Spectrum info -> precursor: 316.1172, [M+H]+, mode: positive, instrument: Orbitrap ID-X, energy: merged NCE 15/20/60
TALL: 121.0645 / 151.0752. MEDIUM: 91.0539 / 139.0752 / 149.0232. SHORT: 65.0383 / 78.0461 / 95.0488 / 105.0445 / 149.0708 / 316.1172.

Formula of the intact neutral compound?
C17H17NO5
Elucidated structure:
COc1ccc(CNC(=O)c2ccc3c(c2)OCO3)c(OC)c1
